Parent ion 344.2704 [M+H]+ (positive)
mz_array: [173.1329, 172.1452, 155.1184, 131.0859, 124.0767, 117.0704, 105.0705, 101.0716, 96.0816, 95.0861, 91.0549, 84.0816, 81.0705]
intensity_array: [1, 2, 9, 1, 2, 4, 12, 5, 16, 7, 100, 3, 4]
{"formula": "C21H33N3O", "diagnostic_ions": "91.0549 = benzyl/tropylium, 84.0816 = tetrahydropyridinium (piperidine type)", "name": "2-(4-{[cyclohexyl(phenyl)methyl]amino}piperidin-1-yl)-N-methylacetamide", "smiles": "CNC(=O)CN1CCC(NC(c2ccccc2)C2CCCCC2)CC1", "instrument": "Bruker timsTOF Pro 2", "collision_energy": "40 eV", "ccs": "186.1"}
